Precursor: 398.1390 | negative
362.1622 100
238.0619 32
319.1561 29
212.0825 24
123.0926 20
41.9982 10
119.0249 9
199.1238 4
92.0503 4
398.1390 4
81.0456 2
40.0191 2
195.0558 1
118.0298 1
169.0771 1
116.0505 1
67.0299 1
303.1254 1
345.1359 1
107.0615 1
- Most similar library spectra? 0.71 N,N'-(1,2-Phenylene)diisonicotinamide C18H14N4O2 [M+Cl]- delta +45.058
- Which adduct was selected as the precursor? [M+Cl]-
- What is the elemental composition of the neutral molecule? C20H21N5O2
- Losses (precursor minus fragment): ClH (hydrogen chloride) to 362.1622
- Propose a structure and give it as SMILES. CC(C)(C)c1cc(C(=O)Nc2cccc(C(=O)Nc3ccncc3)c2)n[nH]1
- Instrument: Orbitrap ID-X, MSn scans merged into one pseudo-MS2
- CE: merged NCE 15/20/40/60
